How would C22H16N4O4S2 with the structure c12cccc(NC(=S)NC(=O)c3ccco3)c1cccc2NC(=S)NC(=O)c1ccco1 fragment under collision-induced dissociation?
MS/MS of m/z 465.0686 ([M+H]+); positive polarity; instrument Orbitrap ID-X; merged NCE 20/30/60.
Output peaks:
strong (>30%): 95.0123 [C5H3O2+] 112.0388 [C5H6NO2+] 354.0362 [C17H12N3O2S2+]
medium (5-30%): 69.0331 [C4H5O+] 143.0727 [C10H9N+] 201.0476 312.0803 [C16H14N3O2S+]
weak (<5%): 185.0287
